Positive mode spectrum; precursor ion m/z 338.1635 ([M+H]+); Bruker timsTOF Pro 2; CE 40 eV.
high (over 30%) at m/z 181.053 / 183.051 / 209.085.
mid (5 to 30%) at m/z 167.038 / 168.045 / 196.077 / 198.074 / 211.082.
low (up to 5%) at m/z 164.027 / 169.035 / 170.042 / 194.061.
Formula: C17H24ClN3O2
Smiles: CN1CCCN(CC(=O)NC2CCOCC2)c2cc(Cl)ccc21
